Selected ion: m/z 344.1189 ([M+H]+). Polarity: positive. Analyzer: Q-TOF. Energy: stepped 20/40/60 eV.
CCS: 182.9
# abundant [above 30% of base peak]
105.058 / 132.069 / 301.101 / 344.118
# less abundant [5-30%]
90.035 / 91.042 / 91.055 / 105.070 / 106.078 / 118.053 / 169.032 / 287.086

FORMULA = C16H17N5O2S
SMILES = Cc1ccc(C)c(S(=O)(=O)Nc2cccc(-c3nnnn3C)c2)c1
